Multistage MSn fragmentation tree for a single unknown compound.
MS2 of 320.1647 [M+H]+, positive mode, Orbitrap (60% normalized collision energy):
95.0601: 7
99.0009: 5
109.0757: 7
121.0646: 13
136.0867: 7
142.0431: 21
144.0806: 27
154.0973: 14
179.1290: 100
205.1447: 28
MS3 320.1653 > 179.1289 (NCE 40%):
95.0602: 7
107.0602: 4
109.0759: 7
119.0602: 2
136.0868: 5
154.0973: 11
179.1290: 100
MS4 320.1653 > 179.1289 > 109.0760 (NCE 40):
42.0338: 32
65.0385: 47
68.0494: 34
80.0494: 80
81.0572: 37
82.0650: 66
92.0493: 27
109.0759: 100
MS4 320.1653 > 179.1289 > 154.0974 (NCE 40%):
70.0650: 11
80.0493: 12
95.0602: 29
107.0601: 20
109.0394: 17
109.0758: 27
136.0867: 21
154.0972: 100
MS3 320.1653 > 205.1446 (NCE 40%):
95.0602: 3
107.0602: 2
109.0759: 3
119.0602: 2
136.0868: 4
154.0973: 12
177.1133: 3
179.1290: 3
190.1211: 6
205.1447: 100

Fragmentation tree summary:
C14H22N7S+ -(C5H7N3S)-> C9H15N4+
C14H22N7S+ -(C3H5N3S)-> C11H17N4+
Question: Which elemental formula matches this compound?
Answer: C14H21N7S
Question: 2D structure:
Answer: Cc1cc(N(C)C)nc(N2CCN(c3nnc(C)s3)CC2)n1
Question: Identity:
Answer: N,N,6-Trimethyl-2-[4-(5-methyl-1,3,4-thiadiazol-2-yl)piperazin-1-yl]pyrimidin-4-amine
